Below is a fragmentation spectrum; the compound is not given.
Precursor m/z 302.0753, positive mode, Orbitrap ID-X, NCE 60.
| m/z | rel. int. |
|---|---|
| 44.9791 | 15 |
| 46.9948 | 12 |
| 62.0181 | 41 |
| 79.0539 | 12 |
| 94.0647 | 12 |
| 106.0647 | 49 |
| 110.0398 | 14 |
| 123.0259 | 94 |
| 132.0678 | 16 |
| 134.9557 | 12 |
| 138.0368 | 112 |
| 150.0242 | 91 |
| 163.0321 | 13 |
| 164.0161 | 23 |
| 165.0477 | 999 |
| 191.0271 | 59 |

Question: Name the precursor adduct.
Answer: [M+H]+
Question: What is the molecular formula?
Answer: C15H12FN3OS
Question: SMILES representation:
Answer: Cc1ccc2nc(NC(=O)Nc3ccc(F)cc3)sc2c1
